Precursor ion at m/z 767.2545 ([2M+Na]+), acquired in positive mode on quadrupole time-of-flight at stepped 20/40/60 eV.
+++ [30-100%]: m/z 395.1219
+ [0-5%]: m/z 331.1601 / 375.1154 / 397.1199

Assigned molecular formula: C17H22F2N2O3S. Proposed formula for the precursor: C34H44F4N4NaO6S2+.
